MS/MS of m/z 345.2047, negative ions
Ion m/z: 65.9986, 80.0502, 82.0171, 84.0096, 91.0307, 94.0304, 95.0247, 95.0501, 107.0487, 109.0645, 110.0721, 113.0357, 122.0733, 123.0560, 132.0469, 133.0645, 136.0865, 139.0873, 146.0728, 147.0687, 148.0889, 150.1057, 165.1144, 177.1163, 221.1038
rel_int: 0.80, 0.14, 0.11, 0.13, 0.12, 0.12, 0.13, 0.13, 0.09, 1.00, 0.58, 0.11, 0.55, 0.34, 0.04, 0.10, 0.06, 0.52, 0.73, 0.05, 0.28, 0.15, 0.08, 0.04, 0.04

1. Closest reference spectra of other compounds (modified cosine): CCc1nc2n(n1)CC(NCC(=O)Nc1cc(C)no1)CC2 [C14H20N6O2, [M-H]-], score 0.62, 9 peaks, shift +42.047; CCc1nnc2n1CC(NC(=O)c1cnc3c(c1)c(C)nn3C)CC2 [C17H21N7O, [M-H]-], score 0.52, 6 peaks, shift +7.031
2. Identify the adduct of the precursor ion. [M-H]-
3. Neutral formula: C17H26N6O2
4. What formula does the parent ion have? C17H25N6O2-
5. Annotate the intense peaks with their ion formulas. 148.0889 C8H10N3-; 146.0728 C8H8N3-; 139.0873 C7H11N2O-; 123.0560 C6H7N2O-; 122.0733 C6H8N3-; 110.0721 C5H8N3-; 109.0645 C7H9O-; 65.9986 C3NO-
6. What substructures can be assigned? amide; secondary amine
7. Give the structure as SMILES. CCc1nc2n(n1)CC(NCC(=O)Nc1cc(C(C)(C)C)no1)CC2
8. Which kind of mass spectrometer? Bruker timsTOF Pro 2
9. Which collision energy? 60 eV
10. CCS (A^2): 200.2
